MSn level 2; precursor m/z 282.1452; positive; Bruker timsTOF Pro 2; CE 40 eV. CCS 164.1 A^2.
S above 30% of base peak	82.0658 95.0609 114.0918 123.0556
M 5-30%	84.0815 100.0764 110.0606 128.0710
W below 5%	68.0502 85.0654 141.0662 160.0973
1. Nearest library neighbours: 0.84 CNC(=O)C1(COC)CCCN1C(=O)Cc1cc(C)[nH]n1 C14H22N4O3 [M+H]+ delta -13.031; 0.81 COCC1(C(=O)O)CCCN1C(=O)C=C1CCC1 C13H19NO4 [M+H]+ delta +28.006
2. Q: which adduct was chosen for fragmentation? [M+H]+
3. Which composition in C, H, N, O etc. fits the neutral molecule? C13H19N3O4
4. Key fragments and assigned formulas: 123.0556 C6H7N2O+; 114.0918 C6H12NO+; 95.0609 C5H7N2+; 84.0815 C5H10N+; 82.0658 C5H8N+
5. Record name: 2-(methoxymethyl)-1-[2-(1-methyl-1H-pyrazol-5-yl)acetyl]pyrrolidine-2-carboxylic acid
6. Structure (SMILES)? COCC1(C(=O)O)CCCN1C(=O)Cc1ccnn1C
